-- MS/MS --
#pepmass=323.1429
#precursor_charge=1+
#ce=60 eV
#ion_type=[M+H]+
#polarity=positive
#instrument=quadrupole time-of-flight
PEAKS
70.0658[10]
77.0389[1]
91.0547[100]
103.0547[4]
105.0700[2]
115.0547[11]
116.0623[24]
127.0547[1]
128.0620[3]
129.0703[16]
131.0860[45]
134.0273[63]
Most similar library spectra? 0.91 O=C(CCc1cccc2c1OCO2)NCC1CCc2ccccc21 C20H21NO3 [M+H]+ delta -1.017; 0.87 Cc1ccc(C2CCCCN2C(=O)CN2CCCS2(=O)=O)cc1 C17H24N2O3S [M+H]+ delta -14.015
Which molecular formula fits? C16H22N2O3S
Product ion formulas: 134.0273 C4H8NO2S+; 131.0860 C10H11+; 91.0547 C7H7+
What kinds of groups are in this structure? amide, sulfonamide, benzene ring, pyrrolidine
Top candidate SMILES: O=C(CCN1CCCS1(=O)=O)N1CCCC1c1ccccc1
